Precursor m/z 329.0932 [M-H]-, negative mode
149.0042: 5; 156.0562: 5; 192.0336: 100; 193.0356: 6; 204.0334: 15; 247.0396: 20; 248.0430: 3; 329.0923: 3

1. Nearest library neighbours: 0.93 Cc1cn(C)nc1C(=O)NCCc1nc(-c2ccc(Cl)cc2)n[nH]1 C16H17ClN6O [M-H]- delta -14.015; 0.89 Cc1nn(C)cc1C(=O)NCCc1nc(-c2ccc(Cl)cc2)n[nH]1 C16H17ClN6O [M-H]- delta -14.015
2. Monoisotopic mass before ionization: 330.0996
3. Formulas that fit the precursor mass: C18H16F2N2S (+0.8 ppm), C15H15ClN6O (+2.7 ppm), C13H25ClFO2PS (+5.9 ppm), C10H12F6N6 (-6.9 ppm); 77 CHNOPSFCl formulas within 10 ppm
4. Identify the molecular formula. C15H15ClN6O
5. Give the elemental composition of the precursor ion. C15H14ClN6O-
6. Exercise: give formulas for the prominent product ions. 247.0396 C11H8ClN4O-, 204.0334 C10H7ClN3-, 192.0336 C9H7ClN3-, 156.0562 C9H6N3-
7. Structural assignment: C(=O)(NCCc1nc(-c2ccc(Cl)cc2)n[nH]1)c1ccnn1C
8. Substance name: N-{2-[3-(4-chlorophenyl)-1H-1,2,4-triazol-5-yl]ethyl}-1-methyl-1H-pyrazole-5-carboxamide
9. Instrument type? Bruker timsTOF Pro 2
10. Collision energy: 40 eV
11. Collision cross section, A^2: 181.4
